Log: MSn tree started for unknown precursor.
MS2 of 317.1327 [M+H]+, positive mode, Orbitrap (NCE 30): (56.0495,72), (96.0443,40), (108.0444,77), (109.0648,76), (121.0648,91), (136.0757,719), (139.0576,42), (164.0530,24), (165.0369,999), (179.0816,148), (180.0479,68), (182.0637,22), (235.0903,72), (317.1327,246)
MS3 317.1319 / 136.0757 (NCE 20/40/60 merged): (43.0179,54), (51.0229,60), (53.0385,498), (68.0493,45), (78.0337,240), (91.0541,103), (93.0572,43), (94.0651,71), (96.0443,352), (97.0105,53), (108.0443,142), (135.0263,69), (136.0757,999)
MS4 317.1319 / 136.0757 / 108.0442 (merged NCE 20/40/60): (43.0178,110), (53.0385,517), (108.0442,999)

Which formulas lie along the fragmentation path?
C17H21N2O2S+, minus C9H11NOS gives C8H10NO+, minus C2H4 gives C6H6NO+
Based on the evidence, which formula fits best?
C17H20N2O2S
Report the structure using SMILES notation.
CCC(=NNC(=O)c1csc2c1CCCC2)c1ccc(C)o1
